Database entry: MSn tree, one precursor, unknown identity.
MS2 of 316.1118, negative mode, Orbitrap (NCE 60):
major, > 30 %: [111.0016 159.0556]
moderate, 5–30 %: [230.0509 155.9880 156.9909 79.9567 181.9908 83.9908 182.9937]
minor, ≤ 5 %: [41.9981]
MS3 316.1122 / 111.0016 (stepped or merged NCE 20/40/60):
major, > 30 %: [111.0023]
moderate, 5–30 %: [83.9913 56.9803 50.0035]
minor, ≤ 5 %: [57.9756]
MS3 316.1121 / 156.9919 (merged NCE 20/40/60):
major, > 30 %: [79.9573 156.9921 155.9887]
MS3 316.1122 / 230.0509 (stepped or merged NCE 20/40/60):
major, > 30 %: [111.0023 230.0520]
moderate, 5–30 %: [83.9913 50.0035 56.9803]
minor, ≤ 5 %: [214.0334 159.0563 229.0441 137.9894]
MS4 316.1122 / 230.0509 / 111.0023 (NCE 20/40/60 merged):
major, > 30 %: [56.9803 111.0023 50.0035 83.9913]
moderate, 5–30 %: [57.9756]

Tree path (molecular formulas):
C16H18N3O2S-, minus C12H15NO2 gives C4H3N2S-
C16H18N3O2S-, minus C4H8NO gives C12H10N2OS-, minus C8H7O gives C4H3N2S-
Q: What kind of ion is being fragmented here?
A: [M-H]-
Q: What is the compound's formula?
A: C16H19N3O2S
Q: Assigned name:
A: 3-methyl-N-[5-(4-morpholinylmethyl)-1,3-thiazol-2-yl]benzamide
Q: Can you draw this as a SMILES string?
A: Cc1cccc(C(=O)Nc2ncc(CN3CCOCC3)s2)c1
